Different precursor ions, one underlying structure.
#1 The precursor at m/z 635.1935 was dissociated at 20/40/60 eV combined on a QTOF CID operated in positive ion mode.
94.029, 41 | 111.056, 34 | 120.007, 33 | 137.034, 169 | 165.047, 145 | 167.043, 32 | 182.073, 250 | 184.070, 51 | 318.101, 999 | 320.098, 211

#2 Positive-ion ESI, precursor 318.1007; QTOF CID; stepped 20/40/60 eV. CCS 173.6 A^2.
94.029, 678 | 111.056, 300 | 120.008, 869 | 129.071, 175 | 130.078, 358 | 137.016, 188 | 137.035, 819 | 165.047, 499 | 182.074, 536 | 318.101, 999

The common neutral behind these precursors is 317.0931 from 635.1935 as [2M+H]+, 317.0934 from 318.1007 as [M+H]+.
From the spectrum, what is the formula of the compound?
C16H16ClN3O2
What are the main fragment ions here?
from the [M+H]+ precursor, 182.074 C10H13ClN+; 165.047 C10H10Cl+; 137.035 C6H5N2O2+; 120.008 C6H2NO2+; 94.029 C5H4NO+
Inferred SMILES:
C(NC(=O)c1cc(C(N)=O)c[nH]1)C1(c2cccc(Cl)c2)CC1
